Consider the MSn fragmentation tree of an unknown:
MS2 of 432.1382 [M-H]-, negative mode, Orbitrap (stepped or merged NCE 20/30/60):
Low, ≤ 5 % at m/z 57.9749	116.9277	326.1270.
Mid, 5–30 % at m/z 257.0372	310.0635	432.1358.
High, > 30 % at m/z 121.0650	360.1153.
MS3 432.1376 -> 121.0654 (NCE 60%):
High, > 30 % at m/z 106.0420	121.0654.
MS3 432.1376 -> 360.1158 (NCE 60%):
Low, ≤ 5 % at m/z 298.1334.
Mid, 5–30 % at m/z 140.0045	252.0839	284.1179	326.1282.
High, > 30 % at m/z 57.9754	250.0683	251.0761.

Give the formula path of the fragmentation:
C24H22N3O3S- -(C16H13N3O2S)-> C8H9O-
Elemental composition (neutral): C24H23N3O3S
Proposed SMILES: Cc1ccc(C)c(OC(C)C(=O)Nc2ccc(-c3csc4nc(C)cc(=O)n34)cc2)c1
